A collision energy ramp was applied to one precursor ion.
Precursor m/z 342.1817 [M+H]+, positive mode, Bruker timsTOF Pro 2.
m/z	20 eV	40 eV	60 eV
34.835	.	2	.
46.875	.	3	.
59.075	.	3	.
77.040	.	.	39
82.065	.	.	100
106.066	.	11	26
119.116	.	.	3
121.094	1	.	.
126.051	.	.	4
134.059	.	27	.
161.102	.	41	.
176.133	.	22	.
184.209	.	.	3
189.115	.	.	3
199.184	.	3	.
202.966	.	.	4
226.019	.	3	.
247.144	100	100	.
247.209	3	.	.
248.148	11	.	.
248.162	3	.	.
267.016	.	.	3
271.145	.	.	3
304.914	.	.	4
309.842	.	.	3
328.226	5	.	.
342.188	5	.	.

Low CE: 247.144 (C14H19N2O2+) most intense. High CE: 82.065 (C5H8N+) most intense.
- Major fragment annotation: 247.144 C14H19N2O2+; 176.133 C11H16N2+; 106.066 C7H8N+; 82.065 C5H8N+; 77.040 C6H5+
- Which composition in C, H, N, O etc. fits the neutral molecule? C19H23N3O3
- SMILES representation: COC1CC(COc2cccnc2)N(C(=O)Cc2ccncc2C)C1
